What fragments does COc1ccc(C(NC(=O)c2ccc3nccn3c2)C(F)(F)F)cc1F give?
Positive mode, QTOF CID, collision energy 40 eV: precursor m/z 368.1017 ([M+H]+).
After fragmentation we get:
#Product m/z	Height	Ion
117.0452	153	C7H5N2+
118.0531	1000	C7H6N2+
144.0561	121	C8H6N3+
145.0401	562	C8H5N2O+
147.0557	106	C8H7N2O+
162.0667	161	C8H8N3O+
207.0435	91
242.0541	606	C10H7F3N3O+
284.0834	53	C15H11FN3O2+
333.0727	41	C16H10F3N3O2+
353.0787	143	C16H11F4N3O2+
368.1023	603	C17H14F4N3O2+
CCS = 190.6
